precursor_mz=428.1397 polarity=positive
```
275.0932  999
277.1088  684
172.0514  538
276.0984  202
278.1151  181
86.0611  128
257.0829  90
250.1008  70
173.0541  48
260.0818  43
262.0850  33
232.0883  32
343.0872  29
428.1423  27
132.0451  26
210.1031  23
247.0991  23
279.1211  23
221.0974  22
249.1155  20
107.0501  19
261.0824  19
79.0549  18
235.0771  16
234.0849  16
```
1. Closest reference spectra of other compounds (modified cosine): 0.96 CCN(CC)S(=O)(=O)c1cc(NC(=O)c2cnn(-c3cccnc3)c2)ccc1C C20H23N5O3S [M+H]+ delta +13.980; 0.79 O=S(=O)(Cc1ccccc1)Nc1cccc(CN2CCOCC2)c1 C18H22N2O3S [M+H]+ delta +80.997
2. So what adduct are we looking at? [M+H]+
3. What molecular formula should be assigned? C20H21N5O4S
4. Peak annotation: 277.1088 C16H13N4O+, 275.0932 C16H11N4O+, 257.0829 C16H9N4+, 172.0514 C9H6N3O+, 86.0611 C4H8NO+
5. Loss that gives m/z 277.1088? C4H9NO3S
6. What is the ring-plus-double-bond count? 13
7. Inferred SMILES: Cc1ccc(NC(=O)c2cnn(-c3cccnc3)c2)cc1S(=O)(=O)N1CCOCC1
8. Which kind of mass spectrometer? Bruker timsTOF Pro 2
9. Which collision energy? 40 eV
10. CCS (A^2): 198.9
